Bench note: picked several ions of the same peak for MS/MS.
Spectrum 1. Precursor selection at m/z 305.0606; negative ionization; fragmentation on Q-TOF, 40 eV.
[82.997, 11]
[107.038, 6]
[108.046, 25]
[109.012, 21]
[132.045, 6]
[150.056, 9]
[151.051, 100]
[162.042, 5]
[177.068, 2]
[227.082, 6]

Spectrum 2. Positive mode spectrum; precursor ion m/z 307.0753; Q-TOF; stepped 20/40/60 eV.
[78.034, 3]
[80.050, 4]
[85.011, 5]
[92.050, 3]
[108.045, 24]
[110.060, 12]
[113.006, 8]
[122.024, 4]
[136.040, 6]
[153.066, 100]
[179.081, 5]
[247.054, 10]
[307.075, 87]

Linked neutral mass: 306.0679 from 305.0606 as [M-H]-, 306.0680 from 307.0753 as [M+H]+
Question: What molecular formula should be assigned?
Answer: C14H14N2O4S
Question: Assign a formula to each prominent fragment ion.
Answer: from the [M-H]- precursor, 151.051 C7H7N2O2-, 150.056 C8H8NO2-, 109.012 C6H5S-, 108.046 C6H6NO-, 82.997 C4H3S-
Question: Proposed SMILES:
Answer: c1(=O)ccc(C(=O)NC(CC(=O)O)c2cccs2)cn1C
Question: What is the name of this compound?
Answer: 3-[(1-methyl-6-oxo-1,6-dihydropyridin-3-yl)formamido]-3-(thiophen-2-yl)propanoic acid
